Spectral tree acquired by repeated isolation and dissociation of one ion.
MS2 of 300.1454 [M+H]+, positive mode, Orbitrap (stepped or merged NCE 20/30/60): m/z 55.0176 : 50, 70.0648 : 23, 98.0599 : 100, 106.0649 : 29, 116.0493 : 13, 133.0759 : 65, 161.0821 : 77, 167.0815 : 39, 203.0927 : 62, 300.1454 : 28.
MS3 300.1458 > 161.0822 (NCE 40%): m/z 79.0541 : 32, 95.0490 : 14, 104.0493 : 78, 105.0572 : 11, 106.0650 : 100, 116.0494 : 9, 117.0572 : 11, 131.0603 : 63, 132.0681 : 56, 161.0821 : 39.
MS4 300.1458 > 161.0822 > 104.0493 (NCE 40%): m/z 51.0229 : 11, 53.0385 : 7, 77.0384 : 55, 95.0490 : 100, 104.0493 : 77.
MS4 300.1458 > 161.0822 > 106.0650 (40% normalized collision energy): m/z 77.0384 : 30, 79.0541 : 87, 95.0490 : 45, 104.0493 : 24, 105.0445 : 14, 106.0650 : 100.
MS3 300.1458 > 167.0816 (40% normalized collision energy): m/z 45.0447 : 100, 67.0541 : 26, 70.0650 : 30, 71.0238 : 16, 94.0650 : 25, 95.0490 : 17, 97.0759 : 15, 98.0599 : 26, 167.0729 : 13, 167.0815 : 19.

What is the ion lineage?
C15H18N5O2+ -(C7H9NO2)-> C8H9N4+ -(CH3N3)-> C7H6N+
C15H18N5O2+ -(C7H9NO2)-> C8H9N4+ -(CHN3)-> C7H8N+
{"formula": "C15H17N5O2", "smiles": "O=C(CC1CCCC(=O)N1)Nc1cn(-c2ccccc2)nn1"}
